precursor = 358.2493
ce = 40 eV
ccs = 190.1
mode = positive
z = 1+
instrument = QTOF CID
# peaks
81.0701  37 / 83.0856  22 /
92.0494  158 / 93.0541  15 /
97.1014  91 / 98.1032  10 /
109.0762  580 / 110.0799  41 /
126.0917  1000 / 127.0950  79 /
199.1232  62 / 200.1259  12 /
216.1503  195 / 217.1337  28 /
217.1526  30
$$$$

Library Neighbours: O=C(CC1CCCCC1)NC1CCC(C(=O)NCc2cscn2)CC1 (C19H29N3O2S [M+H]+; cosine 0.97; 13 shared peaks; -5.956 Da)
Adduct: [M+H]+
Neutral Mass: 357.2416
Formula: C21H31N3O2
Fragments: 216.1503 C13H18N3+, 199.1232 C13H15N2+, 126.0917 C7H12NO+, 109.0762 C6H9N2+, 97.1014 C7H13+, 92.0494 C6H6N+, 81.0701 C6H9+
Smiles: O=C(CC1CCCCC1)NC1CCC(C(=O)NCc2ccccn2)CC1
